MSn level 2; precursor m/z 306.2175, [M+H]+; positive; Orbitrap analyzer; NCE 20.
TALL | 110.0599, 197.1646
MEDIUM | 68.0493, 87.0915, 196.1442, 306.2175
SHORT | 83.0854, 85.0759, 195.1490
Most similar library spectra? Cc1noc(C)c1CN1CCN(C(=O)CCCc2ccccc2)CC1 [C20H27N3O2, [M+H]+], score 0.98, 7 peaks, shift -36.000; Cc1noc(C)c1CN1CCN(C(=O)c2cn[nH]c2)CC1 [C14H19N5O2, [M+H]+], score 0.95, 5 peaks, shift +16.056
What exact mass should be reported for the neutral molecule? 305.2103
Formulas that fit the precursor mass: C17H27N3O2 (-0.3 ppm), C12H28ClN7 (+2.5 ppm), C10H27N9S (-2.6 ppm), C14H28FN3O3 (-4.1 ppm), C10H24FN9O (+4.7 ppm)
Which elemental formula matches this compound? C17H27N3O2
Structural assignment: c1(C)onc(C)c1CN1CCN(C(=O)C2CCCCC2)CC1
